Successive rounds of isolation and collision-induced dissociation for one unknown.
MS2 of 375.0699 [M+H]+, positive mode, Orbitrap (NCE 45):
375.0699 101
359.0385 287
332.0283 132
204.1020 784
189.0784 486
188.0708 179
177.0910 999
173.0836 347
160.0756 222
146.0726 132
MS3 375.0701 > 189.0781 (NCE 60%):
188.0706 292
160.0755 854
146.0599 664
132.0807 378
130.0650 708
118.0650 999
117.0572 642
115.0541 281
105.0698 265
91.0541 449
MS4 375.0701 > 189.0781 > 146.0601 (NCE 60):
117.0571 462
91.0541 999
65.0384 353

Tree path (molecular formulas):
C18H20BrN2O2+ -(C7H9BrN)-> C11H11NO2+ -(C2H3O)-> C9H8NO+
Formula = C18H19BrN2O2
Smiles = COc1cc2c(cc1OC)C(c1ccc(Br)cc1)=NNC(C)C2
Name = 1-(4-Bromophenyl)-7,8-dimethoxy-4-methyl-4,5-dihydro-3H-benzo[d][1,2]diazepine
